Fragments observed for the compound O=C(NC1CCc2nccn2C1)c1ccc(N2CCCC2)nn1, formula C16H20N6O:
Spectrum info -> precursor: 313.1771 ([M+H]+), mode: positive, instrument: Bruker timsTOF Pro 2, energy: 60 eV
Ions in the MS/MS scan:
peak_mz <- c(164.082, 121.076, 120.081, 119.061, 108.056, 106.053, 82.053, 81.045)
RelativeIntensity <- c(100, 52, 36, 21, 13, 20, 46, 28)
